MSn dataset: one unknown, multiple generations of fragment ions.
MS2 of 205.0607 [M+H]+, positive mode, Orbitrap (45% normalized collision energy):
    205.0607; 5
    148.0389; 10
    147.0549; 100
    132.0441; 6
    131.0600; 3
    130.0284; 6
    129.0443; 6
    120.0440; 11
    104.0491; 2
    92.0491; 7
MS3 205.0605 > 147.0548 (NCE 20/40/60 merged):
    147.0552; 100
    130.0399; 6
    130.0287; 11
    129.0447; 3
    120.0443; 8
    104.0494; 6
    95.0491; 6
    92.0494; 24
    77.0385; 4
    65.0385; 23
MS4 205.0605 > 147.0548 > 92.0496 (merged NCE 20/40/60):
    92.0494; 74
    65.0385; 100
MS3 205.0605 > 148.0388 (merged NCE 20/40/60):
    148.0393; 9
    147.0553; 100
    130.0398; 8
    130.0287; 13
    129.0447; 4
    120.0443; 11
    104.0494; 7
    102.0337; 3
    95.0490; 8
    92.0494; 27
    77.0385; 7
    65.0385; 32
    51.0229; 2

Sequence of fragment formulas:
C10H9N2O3+ -(C2H2O2)-> C8H7N2O+ -(C2HNO)-> C6H6N+
C10H9N2O3+ -(C2H3NO)-> C8H6NO2+
- Formula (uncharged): C10H8N2O3
- Assigned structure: O=C(O)Cn1cnc2ccccc2c1=O
